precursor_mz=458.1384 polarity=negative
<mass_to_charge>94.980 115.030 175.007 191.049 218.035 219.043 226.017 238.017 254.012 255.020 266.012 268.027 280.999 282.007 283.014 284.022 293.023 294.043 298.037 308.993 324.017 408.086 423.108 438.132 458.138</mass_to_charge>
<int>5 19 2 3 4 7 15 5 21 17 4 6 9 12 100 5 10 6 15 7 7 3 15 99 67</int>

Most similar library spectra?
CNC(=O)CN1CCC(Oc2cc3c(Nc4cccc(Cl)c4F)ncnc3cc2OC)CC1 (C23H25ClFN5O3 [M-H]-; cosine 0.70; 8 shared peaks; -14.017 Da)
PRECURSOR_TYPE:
[M-H]-
Candidate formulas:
C17H23ClF5N5O2 (-0.8 ppm), C22H23ClFN5O3 (-3.6 ppm), C19H26ClF4NO5 (+4.6 ppm); 128 CHNOPSFCl formulas within 5 ppm
Best-fit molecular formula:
C22H23ClFN5O3
Exercise: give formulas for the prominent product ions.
438.132 C22H21ClN5O3-, 423.108 C21H18ClN5O3-, 408.086 C20H15ClN5O3-, 324.017 C16H7ClN3O3-, 308.993 C15H4ClN3O3-, 293.023 C15H6ClN4O-, 282.007 C14H5ClN3O2-, 266.012 C14H5ClN3O-
Give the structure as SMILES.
COc1cc2ncnc(Nc3cccc(Cl)c3F)c2cc1OC(=O)N1CCN(C)CC1C
MS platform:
Orbitrap ID-X, MSn scans merged into one pseudo-MS2
Which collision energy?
NCE 20/30/40/60 merged
